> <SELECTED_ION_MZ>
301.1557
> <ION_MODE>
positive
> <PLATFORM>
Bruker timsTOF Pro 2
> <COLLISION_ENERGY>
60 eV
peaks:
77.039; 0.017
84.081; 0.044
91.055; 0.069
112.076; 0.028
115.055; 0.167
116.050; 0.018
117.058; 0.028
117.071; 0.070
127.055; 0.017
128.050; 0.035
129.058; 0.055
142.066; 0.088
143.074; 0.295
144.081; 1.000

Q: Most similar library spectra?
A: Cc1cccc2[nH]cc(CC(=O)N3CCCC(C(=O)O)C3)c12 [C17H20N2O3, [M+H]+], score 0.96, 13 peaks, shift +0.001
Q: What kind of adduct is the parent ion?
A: [M+H]+
Q: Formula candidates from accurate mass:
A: C11H26Cl2N4O (+0.2 ppm), C14H27ClF2S (-1.9 ppm), C17H20N2O3 (+3.4 ppm), C22H20O (-10.0 ppm); 32 CHNOPSFCl formulas within 10 ppm
Q: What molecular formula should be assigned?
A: C17H20N2O3
Q: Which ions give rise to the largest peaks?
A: 144.081 C10H10N+, 143.074 C10H9N+, 115.055 C9H7+
Q: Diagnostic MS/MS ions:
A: 84.081 = tetrahydropyridinium (piperidine type)
Q: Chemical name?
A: 1-[2-(4-methyl-1H-indol-3-yl)acetyl]piperidine-4-carboxylic acid
Q: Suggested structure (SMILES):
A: Cc1cccc2[nH]cc(CC(=O)N3CCC(C(=O)O)CC3)c12
